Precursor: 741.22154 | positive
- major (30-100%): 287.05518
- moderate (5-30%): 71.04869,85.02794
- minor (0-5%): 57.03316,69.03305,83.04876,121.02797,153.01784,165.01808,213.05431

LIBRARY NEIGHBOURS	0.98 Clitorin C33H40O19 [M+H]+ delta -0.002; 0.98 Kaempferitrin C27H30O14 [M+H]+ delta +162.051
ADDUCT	[M+H]+
FORMULA	C33H40O19
FRAGMENTS	287.05518 C15H11O6+; 85.02794 C4H5O2+; 71.04869 C4H7O+
CLASS	Flavonoids
GROUPS	phenol, alcohol, glycoside, benzene ring
SMILES	CC1OC(Oc2c(-c3ccc(O)cc3)oc3cc(OC4OC(C)C(O)C(O)C4OC4OC(CO)C(O)C(O)C4O)cc(O)c3c2=O)C(O)C(O)C1O
NAME	Grosvenorine
MAIN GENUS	Sedum
INSTRUMENT	Orbitrap ID-X
COLLISION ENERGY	60% (normalized)
